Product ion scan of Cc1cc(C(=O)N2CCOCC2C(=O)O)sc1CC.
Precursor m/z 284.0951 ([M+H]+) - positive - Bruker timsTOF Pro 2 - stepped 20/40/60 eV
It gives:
m/z=81.070 | y=2
m/z=91.055 | y=12
m/z=97.011 | y=2 | id=C5H5S+
m/z=110.018 | y=16 | id=C6H6S+
m/z=138.014 | y=8 | id=C7H6OS+
m/z=142.006 | y=3
m/z=153.037 | y=100 | id=C8H9OS+
m/z=155.032 | y=5
